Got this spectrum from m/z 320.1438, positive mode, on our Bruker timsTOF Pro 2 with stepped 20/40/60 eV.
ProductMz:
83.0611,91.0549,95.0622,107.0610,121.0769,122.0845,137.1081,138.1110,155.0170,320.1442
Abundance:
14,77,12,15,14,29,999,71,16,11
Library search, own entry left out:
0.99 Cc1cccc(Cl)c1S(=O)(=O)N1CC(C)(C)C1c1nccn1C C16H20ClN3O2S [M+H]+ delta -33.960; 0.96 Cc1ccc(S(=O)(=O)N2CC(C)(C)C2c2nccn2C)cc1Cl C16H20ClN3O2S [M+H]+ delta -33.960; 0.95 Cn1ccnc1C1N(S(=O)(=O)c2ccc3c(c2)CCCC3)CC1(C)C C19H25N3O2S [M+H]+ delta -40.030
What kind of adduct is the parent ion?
[M+H]+
What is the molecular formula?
C16H21N3O2S
Elucidated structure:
Cc1cccc(S(=O)(=O)N2CC(C)(C)C2c2nccn2C)c1
Title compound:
2-[3,3-dimethyl-1-(3-methylbenzenesulfonyl)azetidin-2-yl]-1-methyl-1H-imidazole
